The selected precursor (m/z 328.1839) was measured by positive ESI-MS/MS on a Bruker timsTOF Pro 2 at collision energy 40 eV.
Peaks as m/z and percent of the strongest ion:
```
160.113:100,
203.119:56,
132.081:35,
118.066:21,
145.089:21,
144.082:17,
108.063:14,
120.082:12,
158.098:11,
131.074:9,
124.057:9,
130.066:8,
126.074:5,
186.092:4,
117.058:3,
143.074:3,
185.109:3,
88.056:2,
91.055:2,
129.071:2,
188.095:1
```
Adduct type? [M+H]+. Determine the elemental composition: C16H23F2N3O2. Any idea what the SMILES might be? CN1CCC(CNC(=O)N(CCO)CC(F)F)c2ccccc21.
